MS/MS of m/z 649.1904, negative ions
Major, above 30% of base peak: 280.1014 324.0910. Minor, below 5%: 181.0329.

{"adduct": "[2M-H]-", "formula": "C15H19NO5S", "fragments": "324.0910 C15H18NO5S-, 280.1014 C14H18NO3S-", "name": "2-[4-(2,3-dihydro-1H-indene-5-sulfonyl)morpholin-3-yl]acetic acid", "smiles": "O=C(O)CC1COCCN1S(=O)(=O)c1ccc2c(c1)CCC2", "instrument": "Bruker timsTOF Pro 2", "collision_energy": "stepped 20/40/60 eV", "ccs": "234.2"}
